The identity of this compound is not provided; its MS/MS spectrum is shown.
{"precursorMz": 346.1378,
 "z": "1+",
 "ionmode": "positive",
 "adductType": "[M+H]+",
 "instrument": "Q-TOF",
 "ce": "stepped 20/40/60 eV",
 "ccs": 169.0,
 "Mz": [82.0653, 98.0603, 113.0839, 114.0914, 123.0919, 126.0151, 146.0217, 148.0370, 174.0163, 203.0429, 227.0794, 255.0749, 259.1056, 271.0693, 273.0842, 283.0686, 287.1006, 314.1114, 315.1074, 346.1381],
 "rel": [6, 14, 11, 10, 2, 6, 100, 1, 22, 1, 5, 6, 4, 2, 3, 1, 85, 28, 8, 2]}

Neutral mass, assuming [M+H]+: 346.1378 - 1.0073 = 345.1305 Da.
The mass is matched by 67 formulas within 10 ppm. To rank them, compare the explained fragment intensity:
C10H24N3O8P +1.2 ppm, 97%
C15H18F3N3O3 +1.4 ppm, 97%
C10H24FN5O3S2 +0.2 ppm, 95%
Coverage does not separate C15H18F3N3O3 from C10H24N3O8P; the formula is C15H18F3N3O3 (+1.4 ppm, RDBE 7).
Main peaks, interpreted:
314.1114 C14H15F3N3O2+, loss of methanol (CH4O)
287.1006 C13H14F3N2O2+, loss of C2H5NO
174.0163 C7H3F3NO+, loss of C8H16N2O2
146.0217 C6H3F3N+, loss of C9H16N2O3
126.0151 C6H2F2N+, loss of C9H17FN2O3
114.0914 C6H12NO+, loss of C9H7F3N2O2
113.0839 C6H11NO+, loss of C9H8F3N2O2
98.0603 C5H8NO+, loss of C10H11F3N2O2
82.0653 C5H8N+, loss of C10H11F3N2O3
The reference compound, CNC(=O)C1(COC)CCCN1C(=O)c1ncccc1C(F)(F)F, has the formula C15H18F3N3O3.
